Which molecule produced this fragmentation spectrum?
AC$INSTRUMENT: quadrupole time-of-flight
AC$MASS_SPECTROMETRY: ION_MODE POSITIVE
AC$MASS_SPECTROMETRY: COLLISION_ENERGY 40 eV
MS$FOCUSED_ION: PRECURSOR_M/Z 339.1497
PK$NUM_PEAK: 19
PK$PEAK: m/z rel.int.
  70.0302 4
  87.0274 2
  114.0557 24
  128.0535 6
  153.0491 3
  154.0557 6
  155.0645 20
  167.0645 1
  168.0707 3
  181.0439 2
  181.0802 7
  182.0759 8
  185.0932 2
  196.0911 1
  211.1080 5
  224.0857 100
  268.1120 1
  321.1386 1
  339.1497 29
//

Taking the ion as [M+H]+, the neutral mass is 339.1497 - 1.0073 = 338.1424 Da.
Neutral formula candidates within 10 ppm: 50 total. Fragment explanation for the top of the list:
C11H21F2N6O2P -2.2 ppm, 92%
C15H22N4O3S +3.4 ppm, 98%
C14H24ClFN2O4 +4.6 ppm, 92%
C13H24FN2O5P +5.1 ppm, 94%
C9H23N8O2PS +6.5 ppm, 98%
Parsimony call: C15H22N4O3S (+3.4 ppm, RDBE 7) beats C9H23N8O2PS, which covers the fragments equally but needs more heteroatom kinds.
What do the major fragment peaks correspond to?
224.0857 C10H14N3OS+, loss of C5H9NO2
182.0759 C8H12N3S+, loss of C7H11NO3
181.0802 C9H13N2S+, loss of C6H10N2O3
155.0645 C7H11N2S+, loss of C8H12N2O3
114.0557 C5H8NO2+, loss of C10H15N3OS
Everything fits c1(N2CCN(C(=O)C(=O)N3CCOCC3)CC2)nc(C)c(C)s1, a C15H22N4O3S molecule.
